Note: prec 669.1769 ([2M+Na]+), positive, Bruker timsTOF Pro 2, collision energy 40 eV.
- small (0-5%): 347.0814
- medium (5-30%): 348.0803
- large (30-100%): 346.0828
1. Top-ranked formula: C16H18ClNO4
